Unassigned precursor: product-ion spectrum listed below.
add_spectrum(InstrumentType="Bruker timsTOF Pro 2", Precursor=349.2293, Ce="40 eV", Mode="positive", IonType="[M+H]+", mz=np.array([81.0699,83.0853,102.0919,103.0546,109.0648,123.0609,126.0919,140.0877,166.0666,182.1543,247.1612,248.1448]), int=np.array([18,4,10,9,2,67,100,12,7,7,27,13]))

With [M+H]+ as the ion type, we get M = 349.2293 - 1.0073 = 348.2220.
23 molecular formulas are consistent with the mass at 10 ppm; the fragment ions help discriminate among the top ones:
C20H29FN2O2 +2.1 ppm, 93%
C13H26F2N8O +6.5 ppm, 93%
C15H32N4O3S +7.2 ppm, 66%
Candidates C20H29FN2O2 and C13H26F2N8O explain the spectrum equally; C20H29FN2O2 is correct (+2.1 ppm, RDBE 7).
Main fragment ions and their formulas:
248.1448 C15H19FNO+, loss of C5H11NO
247.1612 C15H20FN2+, loss of C5H10O2
140.0877 C8H11FN+, loss of C12H19NO2
126.0919 C7H12NO+, loss of C13H18FNO
123.0609 C8H8F+, loss of C12H22N2O2
102.0919 C5H12NO+, loss of C15H18FNO
81.0699 C6H9+, loss of C14H21FN2O2
Fragment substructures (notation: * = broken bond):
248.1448 *C1CCC(C(=O)NCCc2cccc(F)c2)CC1
140.0877 *NCCc1cccc(F)c1
123.0609 *CCc1cccc(F)c1
102.0919 *NC(=O)C(C)(C)C
We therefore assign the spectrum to CC(C)(C)C(=O)NC1CCC(C(=O)NCCc2cccc(F)c2)CC1, a compound of formula C20H29FN2O2.
